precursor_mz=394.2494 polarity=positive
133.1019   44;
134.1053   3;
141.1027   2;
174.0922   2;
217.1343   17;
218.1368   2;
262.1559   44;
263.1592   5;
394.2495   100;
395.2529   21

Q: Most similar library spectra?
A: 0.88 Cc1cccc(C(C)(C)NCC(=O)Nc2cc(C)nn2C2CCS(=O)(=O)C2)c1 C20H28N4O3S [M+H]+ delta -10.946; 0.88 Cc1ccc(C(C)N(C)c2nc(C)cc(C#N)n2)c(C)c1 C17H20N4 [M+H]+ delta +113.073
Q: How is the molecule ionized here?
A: [M+H]+
Q: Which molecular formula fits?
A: C24H31N3O2
Q: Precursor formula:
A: C24H32N3O2+
Q: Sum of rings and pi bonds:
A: 11
Q: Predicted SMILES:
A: Cc1ccc(C(C)NC(=O)CN2CCC(NC(=O)c3ccccc3)CC2)cc1C
Q: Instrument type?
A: Bruker timsTOF Pro 2
Q: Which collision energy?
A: 20 eV
Q: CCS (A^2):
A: 209.5
